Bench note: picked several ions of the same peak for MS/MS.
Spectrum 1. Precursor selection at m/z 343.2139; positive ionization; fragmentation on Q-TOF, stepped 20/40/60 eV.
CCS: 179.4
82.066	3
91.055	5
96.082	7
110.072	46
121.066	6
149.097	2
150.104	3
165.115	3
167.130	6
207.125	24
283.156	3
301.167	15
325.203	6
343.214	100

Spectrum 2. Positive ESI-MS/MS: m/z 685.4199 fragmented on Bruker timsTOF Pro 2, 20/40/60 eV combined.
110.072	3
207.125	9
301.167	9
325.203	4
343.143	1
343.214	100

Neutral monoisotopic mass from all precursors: 342.2066 from 343.2139 as [M+H]+; 342.2063 from 685.4199 as [2M+H]+.
Identify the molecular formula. C19H26N4O2. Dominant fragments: from the [M+H]+ precursor, 301.167 C16H21N4O2+; 207.125 C10H15N4O+; 167.130 C8H15N4+; 110.072 C5H8N3+; 96.082 C6H10N+. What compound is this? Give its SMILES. c1nnc(C2CCN(C(=O)COc3ccccc3C(C)C)CC2)n1C. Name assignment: 1-[4-(4-methyl-4H-1,2,4-triazol-3-yl)piperidin-1-yl]-2-[2-(propan-2-yl)phenoxy]ethan-1-one.
